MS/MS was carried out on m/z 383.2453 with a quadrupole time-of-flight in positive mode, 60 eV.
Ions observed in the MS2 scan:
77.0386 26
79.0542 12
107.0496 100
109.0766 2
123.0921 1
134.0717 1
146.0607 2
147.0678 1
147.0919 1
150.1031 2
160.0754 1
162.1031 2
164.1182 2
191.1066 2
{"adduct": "[M+H]+", "candidate_formulas": "C22H30N4O2 (+3.0 ppm), C14H34N6O4S (+4.7 ppm), C17H30F4N4O (+6.4 ppm), C27H30N2 (-7.5 ppm); 40 CHNOPSFCl formulas within 10 ppm", "formula": "C22H30N4O2", "smiles": "c1(CNC2CCC(=O)NC2c2cnn(CC)c2)cccc(OC2CCCC2)c1", "name": "(5R,6S)-5-({[3-(cyclopentyloxy)phenyl]methyl}amino)-6-(1-ethyl-1H-pyrazol-4-yl)piperidin-2-one"}
